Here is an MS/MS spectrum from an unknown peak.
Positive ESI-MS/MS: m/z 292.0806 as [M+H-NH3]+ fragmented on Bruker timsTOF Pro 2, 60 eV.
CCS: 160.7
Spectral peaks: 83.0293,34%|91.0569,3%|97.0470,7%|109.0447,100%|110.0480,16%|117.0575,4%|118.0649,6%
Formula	C15H17FN2O2S
Smiles	Cc1c(F)cccc1S(=O)(=O)NCC(N)c1ccccc1
